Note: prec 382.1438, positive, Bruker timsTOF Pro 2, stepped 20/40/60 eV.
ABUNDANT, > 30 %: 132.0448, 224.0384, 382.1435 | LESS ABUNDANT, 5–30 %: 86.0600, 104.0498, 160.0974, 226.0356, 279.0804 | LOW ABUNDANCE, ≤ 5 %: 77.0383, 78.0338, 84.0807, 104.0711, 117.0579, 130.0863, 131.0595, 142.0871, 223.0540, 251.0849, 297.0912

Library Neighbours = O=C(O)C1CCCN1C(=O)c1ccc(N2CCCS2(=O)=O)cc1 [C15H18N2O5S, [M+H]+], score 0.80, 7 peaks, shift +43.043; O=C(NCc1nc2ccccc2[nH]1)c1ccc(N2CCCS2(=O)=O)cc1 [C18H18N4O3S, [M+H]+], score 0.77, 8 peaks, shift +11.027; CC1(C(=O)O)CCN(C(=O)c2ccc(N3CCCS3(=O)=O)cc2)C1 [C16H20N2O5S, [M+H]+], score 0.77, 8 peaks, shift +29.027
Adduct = [M+H]+
Formula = C17H23N3O5S
Smiles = CN(C)C(=O)COC1CN(C(=O)c2ccc(N3CCCS3(=O)=O)cc2)C1
Name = 2-({1-[4-(1,1-dioxo-1lambda6,2-thiazolidin-2-yl)benzoyl]azetidin-3-yl}oxy)-N,N-dimethylacetamide
